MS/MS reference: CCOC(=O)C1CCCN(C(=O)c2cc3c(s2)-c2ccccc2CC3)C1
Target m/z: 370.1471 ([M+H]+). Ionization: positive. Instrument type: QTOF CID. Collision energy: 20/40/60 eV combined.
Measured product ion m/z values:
strong, >30%: [213.038]
medium, 5-30%: [141.071	152.063	185.043	370.149]
weak, <5%: [184.035	184.098]
